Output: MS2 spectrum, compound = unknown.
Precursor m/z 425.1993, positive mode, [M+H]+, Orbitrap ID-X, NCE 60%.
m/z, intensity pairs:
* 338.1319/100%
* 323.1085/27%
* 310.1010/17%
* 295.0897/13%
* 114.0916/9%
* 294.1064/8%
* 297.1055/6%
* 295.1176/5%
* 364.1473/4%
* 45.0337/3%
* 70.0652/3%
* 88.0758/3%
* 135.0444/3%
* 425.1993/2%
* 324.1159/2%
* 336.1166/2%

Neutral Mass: 424.1933
Fragments: 338.1319 C19H20N3OS+, 310.1010 C17H16N3OS+, 295.0897 C17H15N2OS+
Formula: C23H28N4O2S
Smiles: C1CCc2c(sc3nc(-c4ccc(OC)cc4)nc(N4CCN(CCO)CC4)c23)C1
